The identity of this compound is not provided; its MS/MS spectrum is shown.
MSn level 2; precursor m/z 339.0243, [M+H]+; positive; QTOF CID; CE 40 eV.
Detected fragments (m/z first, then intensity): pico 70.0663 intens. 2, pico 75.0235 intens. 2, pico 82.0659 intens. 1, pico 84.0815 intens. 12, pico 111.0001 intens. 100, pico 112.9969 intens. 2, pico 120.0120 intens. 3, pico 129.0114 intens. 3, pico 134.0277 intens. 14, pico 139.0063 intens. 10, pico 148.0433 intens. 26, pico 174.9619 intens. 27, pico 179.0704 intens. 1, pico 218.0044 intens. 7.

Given [M+H]+, one obtains M = 339.0243 - 1.0073 = 338.0170 Da.
Mass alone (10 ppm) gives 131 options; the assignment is C11H15ClN2O4S2, error +2.5 ppm, RDBE 5.
Interpreting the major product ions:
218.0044 C8H9ClNO2S+, loss of C3H7NO2S
174.9619 C6H4ClO2S+, loss of C5H12N2O2S
148.0433 C5H10NO2S+, loss of C6H6ClNO2S
134.0277 C4H8NO2S+, loss of C7H8ClNO2S
120.0120 C3H6NO2S+, loss of C8H10ClNO2S
111.0001 C6H4Cl+, loss of C5H12N2O4S2
84.0815 C5H10N+, loss of C6H6ClNO4S2
Output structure O=S(=O)(NCCN1CCCS1(=O)=O)c1cccc(Cl)c1, formula C11H15ClN2O4S2.
